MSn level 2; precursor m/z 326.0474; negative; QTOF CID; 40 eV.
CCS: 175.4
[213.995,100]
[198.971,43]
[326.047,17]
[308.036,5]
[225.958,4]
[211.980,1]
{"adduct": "[M-H]-", "candidate_formulas": "C14H15Cl2N3O2 (+1.7 ppm), C9H15Cl2F4N3O (+5.6 ppm), C10H15F2N3O3S2 (+7.3 ppm); 88 CHNOPSFCl formulas within 10 ppm", "formula": "C14H15Cl2N3O2", "precursor_ion": "C14H14Cl2N3O2-", "fragments": "308.036 C14H12Cl2N3O-; 225.958 C8H2Cl2N3O-; 213.995 C8H6Cl2N3-", "smiles": "Cn1c(NC(=O)C2CCOCC2)nc2cc(Cl)c(Cl)cc21"}
